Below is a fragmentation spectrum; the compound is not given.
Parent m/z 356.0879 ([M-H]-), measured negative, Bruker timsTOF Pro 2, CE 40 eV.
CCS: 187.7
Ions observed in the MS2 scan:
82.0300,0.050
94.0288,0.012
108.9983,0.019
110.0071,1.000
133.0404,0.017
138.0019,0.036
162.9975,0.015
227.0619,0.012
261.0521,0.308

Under [M-H]-, neutral M equals 356.0879 + 1.0073 = 357.0952 Da.
formula_candidates=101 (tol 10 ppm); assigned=C18H16FN3O2S; error=+1.3 ppm; rdbe=12
Annotated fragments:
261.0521 C13H10FN2OS-, loss of C5H5NO
138.0019 C6H4NOS-, loss of C12H11FN2O
110.0071 C5H4NS-, loss of C13H11FN2O2
82.0300 C4H4NO-, loss of C14H11FN2OS
Q: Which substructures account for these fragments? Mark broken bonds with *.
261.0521 *Sc1ncccc1C(=O)NCc1ccc(F)cc1
138.0019 *Sc1ncccc1C(*)=O
110.0071 *Sc1ncccc1*
82.0300 *c1cc(C)on1
Answer: N-[(4-fluorophenyl)methyl]-2-{[(5-methyl-1,2-oxazol-3-yl)methyl]sulfanyl}pyridine-3-carboxamide; C18H16FN3O2S; Cc1cc(CSc2ncccc2C(=O)NCc2ccc(F)cc2)no1
